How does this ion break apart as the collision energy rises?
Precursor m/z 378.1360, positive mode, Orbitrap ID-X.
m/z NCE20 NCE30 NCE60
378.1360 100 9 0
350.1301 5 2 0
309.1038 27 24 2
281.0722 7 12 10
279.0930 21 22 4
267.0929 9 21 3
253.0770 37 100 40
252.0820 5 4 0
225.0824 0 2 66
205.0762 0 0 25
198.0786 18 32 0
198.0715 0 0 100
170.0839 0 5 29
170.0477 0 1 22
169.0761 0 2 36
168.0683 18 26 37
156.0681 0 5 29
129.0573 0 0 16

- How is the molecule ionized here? [M+H]+
- Fragment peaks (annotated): 309.1038 C18H14FN2O2+; 281.0722 C16H10FN2O2+; 279.0930 C17H12FN2O+; 267.0929 C16H12FN2O+; 253.0770 C15H10FN2O+; 225.0824 C14H10FN2+; 205.0762 C14H9N2+; 169.0761 C11H9N2+
- MolecularFormula: C20H16FN5O2
- Structure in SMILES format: O=C(CCn1ccnn1)Nc1ccc(Oc2ccc(F)cc2)c2ccncc12
